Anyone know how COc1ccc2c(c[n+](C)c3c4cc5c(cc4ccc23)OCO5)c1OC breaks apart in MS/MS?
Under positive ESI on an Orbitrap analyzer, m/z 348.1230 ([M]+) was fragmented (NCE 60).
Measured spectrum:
332.092: 0.66 C20H14NO4+
330.076: 0.14
318.076: 0.29 C19H12NO4+
316.098: 0.12 C20H14NO3+
316.060: 0.05
315.089: 0.04 C20H13NO3+
304.097: 0.77 C19H14NO3+
303.090: 0.06 C19H13NO3+
290.082: 1.00 C18H12NO3+
289.074: 0.05 C18H11NO3+
287.095: 0.08 C19H13NO2+
275.095: 0.07 C18H13NO2+
274.087: 0.05 C18H12NO2+
260.071: 0.05
246.092: 0.09
232.076: 0.07
